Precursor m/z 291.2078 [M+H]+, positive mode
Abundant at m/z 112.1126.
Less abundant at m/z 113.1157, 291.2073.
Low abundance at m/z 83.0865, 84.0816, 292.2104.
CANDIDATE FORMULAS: C17H26N2O2 (+3.8 ppm), C12H27ClN6 (+6.7 ppm), C12H24F2N6 (-8.7 ppm); 9 CHNOPSFCl formulas within 10 ppm
FORMULA: C17H26N2O2
SMILES: c1(OC)ccc(C)cc1NC(=O)CCN1CCCCC1C
INSTRUMENT: Bruker timsTOF Pro 2
COLLISION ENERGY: 20/40/60 eV combined
CCS: 175.3
